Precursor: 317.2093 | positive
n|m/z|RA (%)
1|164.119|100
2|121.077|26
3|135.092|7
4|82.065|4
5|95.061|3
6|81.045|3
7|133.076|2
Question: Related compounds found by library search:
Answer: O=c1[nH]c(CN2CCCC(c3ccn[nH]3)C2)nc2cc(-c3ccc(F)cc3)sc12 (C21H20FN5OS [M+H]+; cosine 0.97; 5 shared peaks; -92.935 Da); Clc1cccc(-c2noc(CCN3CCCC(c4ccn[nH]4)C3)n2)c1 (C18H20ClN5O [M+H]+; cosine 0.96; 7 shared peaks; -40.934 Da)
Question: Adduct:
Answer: [M+H]+
Question: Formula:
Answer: C16H24N6O
Question: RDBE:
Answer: 8
Question: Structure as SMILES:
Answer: Cc1nn(C)c(C)c1NC(=O)CN1CCCC(c2ccn[nH]2)C1
Question: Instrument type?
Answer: Bruker timsTOF Pro 2
Question: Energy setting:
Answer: 40 eV
Question: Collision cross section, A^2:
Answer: 179.3
